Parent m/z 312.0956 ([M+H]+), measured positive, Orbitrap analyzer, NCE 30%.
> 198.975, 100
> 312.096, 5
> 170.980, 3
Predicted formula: C15H22BrNO. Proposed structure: COc1ccc(Br)cc1CNC1CCCCC1C. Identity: N-(5-bromo-2-methoxybenzyl)-2-methylcyclohexanamine.
